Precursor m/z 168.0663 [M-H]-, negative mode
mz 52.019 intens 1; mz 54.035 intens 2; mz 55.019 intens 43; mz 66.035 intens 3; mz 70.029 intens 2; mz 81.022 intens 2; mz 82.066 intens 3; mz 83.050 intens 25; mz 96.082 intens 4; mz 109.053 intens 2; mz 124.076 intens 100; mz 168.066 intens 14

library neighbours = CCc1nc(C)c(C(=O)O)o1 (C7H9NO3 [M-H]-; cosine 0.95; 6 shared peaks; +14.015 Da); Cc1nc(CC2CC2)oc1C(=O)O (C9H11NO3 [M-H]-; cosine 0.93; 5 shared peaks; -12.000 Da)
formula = C8H11NO3
precursor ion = C8H10NO3-
smiles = Cc1nc(C(C)C)oc1C(=O)O
instrument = Orbitrap ID-X, MSn scans merged into one pseudo-MS2
collision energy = stepped or merged NCE 15/20/40/60
